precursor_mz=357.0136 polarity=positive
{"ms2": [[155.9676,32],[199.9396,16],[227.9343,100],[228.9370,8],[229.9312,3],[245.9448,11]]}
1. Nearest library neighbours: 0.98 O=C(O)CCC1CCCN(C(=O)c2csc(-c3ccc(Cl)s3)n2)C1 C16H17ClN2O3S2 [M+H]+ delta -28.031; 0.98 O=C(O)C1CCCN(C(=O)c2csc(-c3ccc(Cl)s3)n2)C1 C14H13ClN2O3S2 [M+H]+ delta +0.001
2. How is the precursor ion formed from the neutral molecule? [M+H]+
3. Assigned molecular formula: C14H13ClN2O3S2
4. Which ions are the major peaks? 227.9343 C8H3ClNOS2+, 199.9396 C7H3ClNS2+
5. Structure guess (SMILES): CC1(C(=O)O)CCN(C(=O)c2csc(-c3ccc(Cl)s3)n2)C1
6. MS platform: Bruker timsTOF Pro 2
7. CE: 40 eV
8. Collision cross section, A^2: 179.7
